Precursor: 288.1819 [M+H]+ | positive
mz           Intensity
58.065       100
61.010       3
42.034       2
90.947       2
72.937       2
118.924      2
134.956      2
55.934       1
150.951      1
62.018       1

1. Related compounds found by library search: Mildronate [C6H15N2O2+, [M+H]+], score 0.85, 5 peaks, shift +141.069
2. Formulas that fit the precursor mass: C15H21N5O (0.0 ppm), C7H23ClFN9 (-1.0 ppm), C12H22FN5O2 (-3.9 ppm); 6 CHNOPSFCl formulas within 5 ppm
3. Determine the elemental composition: C15H21N5O
4. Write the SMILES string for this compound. CN(C)CC(=O)N1CCN(c2cccc3[nH]cnc23)CC1
5. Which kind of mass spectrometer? Orbitrap ID-X
6. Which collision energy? NCE 60
